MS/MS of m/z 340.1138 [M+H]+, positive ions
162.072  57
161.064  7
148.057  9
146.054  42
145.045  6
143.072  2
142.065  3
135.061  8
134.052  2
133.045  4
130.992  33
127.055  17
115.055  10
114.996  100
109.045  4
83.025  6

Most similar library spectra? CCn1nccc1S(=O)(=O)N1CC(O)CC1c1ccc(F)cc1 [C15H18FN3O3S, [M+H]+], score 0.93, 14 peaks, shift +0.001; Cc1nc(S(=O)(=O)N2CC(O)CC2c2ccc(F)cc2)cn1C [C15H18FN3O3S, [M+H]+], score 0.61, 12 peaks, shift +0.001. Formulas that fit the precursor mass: C10H21F3NO6P (+2.0 ppm), C15H18FN3O3S (+3.6 ppm), C13H22ClNO7 (-5.8 ppm), C18H17N3O2S (+7.0 ppm), C14H17F4NO4 (-8.4 ppm); 74 CHNOPSFCl formulas within 10 ppm. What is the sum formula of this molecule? C15H18FN3O3S. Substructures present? alcohol, sulfonamide, benzene ring, pyrrolidine, pyrazole, aryl fluoride. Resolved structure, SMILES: C(C)n1nccc1S(=O)(=O)N1CC(O)CC1c1cccc(F)c1. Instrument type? Bruker timsTOF Pro 2. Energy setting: 60 eV. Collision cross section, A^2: 169.9.
